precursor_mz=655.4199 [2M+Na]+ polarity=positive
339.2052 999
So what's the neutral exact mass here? 316.2151
Provide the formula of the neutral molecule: C19H28N2O2
Peak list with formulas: 339.2052 C19H28N2NaO2+
Instrument: Bruker timsTOF Pro 2
Which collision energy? stepped 20/40/60 eV
CCS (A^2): 243.1
